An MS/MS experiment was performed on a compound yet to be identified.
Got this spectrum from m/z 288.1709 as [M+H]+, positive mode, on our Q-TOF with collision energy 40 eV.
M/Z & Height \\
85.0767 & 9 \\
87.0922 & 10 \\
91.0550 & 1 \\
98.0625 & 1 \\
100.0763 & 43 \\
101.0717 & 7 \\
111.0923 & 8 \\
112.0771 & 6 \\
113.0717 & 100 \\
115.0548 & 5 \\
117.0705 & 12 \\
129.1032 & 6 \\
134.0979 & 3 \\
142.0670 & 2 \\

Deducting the [M+H]+ adduct from the precursor gives 288.1709 - 1.0073 = 287.1636 Da.
Candidates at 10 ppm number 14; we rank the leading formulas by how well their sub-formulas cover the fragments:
C16H21N3O2 +0.9 ppm, 99%
C9H18FN9O +6.2 ppm, 97%
C13H22FN3O3 -3.1 ppm, 91%
The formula C16H21N3O2 best accounts for the observed fragments, at +0.9 ppm and RDBE 8.
Annotated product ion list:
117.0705 C9H9+, loss of C7H13N3O2
113.0717 C5H9N2O+, loss of C11H13NO
111.0923 C6H11N2+, loss of C10H11NO2
101.0717 C4H9N2O+, loss of C12H13NO
100.0763 C5H10NO+, loss of C11H12N2O
87.0922 C4H11N2+, loss of C12H11NO2
85.0767 C4H9N2+, loss of C12H13NO2
Give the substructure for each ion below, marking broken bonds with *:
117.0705 *C1CC1c1ccccc1
113.0717 *N1CCC(=O)N(*)CC1
So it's CN1CCN(C(=O)NC2CC2c2ccccc2)CCC1=O, which fits C16H21N3O2.
